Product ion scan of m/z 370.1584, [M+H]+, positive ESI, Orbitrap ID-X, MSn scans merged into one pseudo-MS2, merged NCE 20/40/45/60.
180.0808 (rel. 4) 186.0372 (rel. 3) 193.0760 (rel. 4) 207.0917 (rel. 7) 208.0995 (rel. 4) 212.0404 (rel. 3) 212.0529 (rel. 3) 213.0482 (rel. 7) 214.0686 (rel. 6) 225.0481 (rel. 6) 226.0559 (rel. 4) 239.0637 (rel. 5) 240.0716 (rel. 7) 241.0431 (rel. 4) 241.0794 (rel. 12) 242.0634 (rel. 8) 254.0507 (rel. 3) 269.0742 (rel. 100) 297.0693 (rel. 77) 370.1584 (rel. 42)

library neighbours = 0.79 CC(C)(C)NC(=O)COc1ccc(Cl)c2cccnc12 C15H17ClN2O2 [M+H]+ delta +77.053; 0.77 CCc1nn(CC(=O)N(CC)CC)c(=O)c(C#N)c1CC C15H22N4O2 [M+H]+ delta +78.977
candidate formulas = C20H23N3O2S (+0.1 ppm), C18H17F2N7 (-0.6 ppm), C10H21F2N9O2S (+1.2 ppm), C15H18F3N7O (-3.7 ppm), C19H28ClNO2S (-4.9 ppm); 40 CHNOPSFCl formulas within 5 ppm
formula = C20H23N3O2S
smiles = CCN(CC)C(=O)c1sc2nc(-c3ccco3)c3c(c2c1N)CCCC3
